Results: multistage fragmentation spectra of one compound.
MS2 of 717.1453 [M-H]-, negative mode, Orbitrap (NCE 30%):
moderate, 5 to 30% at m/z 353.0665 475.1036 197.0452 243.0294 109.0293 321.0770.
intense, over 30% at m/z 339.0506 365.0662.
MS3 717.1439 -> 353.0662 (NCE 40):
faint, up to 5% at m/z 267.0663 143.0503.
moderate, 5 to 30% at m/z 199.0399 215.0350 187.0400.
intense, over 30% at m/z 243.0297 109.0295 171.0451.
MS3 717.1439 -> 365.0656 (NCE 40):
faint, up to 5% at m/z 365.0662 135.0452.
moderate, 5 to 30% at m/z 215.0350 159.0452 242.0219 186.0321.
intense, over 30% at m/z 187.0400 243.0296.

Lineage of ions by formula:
C36H29O16- -(C17H16O9)-> C19H13O7-
C36H29O16- -(C16H16O9)-> C20H13O7-
Question: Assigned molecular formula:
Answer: C36H30O16
Question: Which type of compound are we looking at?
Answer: Lignans, neolignans and related compounds / Aryltetralin lignans
Question: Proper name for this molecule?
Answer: Rabdosiin
Question: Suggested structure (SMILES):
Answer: C1(C(=O)OC(Cc2ccc(O)c(O)c2)C(=O)O)C(C(=O)OC(Cc2ccc(O)c(O)c2)C(=O)O)=Cc2cc(O)c(O)cc2C1c1ccc(O)c(O)c1
Question: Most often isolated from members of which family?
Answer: Boraginaceae
